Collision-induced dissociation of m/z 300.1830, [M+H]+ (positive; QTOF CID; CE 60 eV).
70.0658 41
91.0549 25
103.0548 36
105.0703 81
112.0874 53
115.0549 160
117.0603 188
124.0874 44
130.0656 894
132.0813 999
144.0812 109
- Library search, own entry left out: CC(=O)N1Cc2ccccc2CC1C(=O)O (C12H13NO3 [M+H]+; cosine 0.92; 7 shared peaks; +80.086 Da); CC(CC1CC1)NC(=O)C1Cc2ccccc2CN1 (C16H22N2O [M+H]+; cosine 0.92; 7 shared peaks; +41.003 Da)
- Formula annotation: C16H21N5O
- Peak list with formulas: 144.0812 C10H10N+, 132.0813 C9H10N+, 130.0656 C9H8N+, 124.0874 C6H10N3+, 115.0549 C9H7+, 112.0874 C5H10N3+, 105.0703 C8H9+, 103.0548 C8H7+
- Characteristic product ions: 91.0549 = benzyl/tropylium
- What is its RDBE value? 9
- Functional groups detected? amide; tertiary amine; benzene ring
- Structural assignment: CCc1nnc(CN2Cc3ccccc3CC2C(N)=O)n1C
